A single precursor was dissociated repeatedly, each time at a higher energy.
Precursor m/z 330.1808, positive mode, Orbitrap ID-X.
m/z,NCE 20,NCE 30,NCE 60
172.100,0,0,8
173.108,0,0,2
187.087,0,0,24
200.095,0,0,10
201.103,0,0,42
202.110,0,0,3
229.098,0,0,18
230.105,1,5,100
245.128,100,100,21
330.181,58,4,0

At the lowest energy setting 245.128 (C14H17N2O2+) is the base peak; at the highest, 230.105 (C13H14N2O2+) is.
Identify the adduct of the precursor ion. [M+H]+
Formula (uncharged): C18H23N3O3
Which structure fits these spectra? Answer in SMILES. COc1cc(OC)c2nc(C)c3c(c2c1)CN(C(=O)NC(C)C)C3
